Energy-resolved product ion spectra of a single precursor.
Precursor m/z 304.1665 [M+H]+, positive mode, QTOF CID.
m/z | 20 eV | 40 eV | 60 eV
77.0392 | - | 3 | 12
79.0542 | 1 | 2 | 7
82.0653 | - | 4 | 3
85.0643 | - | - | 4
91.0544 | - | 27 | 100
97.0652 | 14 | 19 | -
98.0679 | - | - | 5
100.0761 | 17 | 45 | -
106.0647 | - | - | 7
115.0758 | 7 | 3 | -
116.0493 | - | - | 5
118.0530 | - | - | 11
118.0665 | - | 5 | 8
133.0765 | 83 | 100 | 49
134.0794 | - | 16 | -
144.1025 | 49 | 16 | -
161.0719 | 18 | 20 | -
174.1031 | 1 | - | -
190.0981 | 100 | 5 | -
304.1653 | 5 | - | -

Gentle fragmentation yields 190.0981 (C10H12N3O+) as the main ion, while stronger fragmentation makes 91.0544 (C7H7+) the main ion.
Formula: C16H21N3O3
Name: [4-({[3-(3-methylphenyl)-1,2,4-oxadiazol-5-yl]methyl}amino)oxan-4-yl]methanol
Smiles: Cc1cccc(-c2noc(CNC3(CO)CCOCC3)n2)c1
